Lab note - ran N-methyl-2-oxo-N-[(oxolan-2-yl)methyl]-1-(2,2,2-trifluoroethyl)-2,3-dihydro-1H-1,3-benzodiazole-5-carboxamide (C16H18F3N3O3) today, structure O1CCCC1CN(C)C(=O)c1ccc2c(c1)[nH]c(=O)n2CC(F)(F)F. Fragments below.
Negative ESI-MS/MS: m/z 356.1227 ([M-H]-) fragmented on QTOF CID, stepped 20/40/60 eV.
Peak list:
S (over 30%) at m/z 336.117 / 288.116 / 356.122.
M (5 to 30%) at m/z 127.030 / 258.125 / 316.110.
W (up to 5%) at m/z 268.108 / 184.051.
CCS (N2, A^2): 183.1
